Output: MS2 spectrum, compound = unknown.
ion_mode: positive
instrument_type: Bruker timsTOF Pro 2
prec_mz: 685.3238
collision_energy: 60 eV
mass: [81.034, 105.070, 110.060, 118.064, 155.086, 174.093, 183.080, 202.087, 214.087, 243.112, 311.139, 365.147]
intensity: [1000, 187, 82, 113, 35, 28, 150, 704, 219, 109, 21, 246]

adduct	[2M+H]+
neutral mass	342.1580
formula	C19H22N2O4
rdbe	10
groups	amide; lactam; methoxy; benzene ring; furan
smiles	COCc1ccccc1CNC(=O)C1CC(=O)N(Cc2ccco2)C1
